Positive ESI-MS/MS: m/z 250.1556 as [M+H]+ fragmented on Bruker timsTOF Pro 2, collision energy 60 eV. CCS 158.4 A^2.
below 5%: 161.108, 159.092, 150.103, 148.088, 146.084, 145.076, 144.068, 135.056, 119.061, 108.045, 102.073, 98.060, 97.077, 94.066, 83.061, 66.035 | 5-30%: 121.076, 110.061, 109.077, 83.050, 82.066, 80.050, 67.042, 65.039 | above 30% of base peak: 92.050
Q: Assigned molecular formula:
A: C13H19N3O2
Q: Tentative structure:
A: COCC1(C(=O)Nc2cccc(C)n2)CCNC1
